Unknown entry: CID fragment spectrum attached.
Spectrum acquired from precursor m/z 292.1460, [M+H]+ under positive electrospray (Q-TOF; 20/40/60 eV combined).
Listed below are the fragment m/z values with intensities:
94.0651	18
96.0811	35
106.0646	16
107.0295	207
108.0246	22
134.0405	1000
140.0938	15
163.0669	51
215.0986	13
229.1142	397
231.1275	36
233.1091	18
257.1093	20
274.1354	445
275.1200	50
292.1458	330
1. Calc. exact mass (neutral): 291.1383
2. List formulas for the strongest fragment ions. 274.1354 C15H17FN3O+, 229.1142 C14H14FN2+, 163.0669 C9H8FN2+, 134.0405 C8H5FN+, 107.0295 C7H4F+
3. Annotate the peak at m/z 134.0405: C8H5FN+
4. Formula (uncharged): C15H18FN3O2
5. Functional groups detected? amide, alcohol, tertiary amine, nitrile, benzene ring, piperidine, aryl fluoride
6. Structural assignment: N#Cc1ccc(CN2CCCC(O)(CC(N)=O)C2)c(F)c1
